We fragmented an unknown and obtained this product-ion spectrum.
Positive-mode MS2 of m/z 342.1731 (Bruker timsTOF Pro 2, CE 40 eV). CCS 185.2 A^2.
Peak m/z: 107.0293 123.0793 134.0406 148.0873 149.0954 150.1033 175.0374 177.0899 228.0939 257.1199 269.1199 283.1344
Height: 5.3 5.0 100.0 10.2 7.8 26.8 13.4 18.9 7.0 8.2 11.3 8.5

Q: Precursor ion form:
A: [M+H]+
Q: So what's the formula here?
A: C18H20FN5O
Q: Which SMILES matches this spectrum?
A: CN1C(=O)CCC(NCc2ccc(C#N)cc2F)C1c1ccnn1C
